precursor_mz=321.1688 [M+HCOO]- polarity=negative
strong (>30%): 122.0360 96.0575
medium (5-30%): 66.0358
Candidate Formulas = C13H20N6O (+2.7 ppm), C11H25N4O2P (-3.3 ppm), C12H25ClN4O (-4.0 ppm); 13 CHNOPSFCl formulas within 10 ppm
Formula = C13H20N6O
Precursor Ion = C14H21N6O3-
Rdbe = 7
Smiles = c1(NC(=O)Nc2cc(C)n[nH]2)cnn(C(C)CC)c1C
Instrument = Bruker timsTOF Pro 2
Collision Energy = 40 eV
Ccs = 182.0
